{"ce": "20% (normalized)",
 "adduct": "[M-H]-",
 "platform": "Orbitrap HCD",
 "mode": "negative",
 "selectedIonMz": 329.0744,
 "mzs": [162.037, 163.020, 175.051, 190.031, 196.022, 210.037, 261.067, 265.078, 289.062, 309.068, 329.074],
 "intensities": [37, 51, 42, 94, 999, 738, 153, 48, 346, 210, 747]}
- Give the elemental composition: C17H12F2N2O3
- Write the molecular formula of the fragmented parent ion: C17H11F2N2O3-
- Assigned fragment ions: 309.068 C17H10FN2O3-, 289.062 C17H9N2O3-, 261.067 C16H9N2O2-, 210.037 C10H6F2NO2-, 196.022 C9H4F2NO2-
- Losses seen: FH (hydrogen fluoride) to 309.068
- Detected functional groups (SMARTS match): amide, imide, benzene ring
- Structure, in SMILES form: O=C(CN1C(=O)c2ccccc2C(F)(F)C1=O)Nc1ccccc1
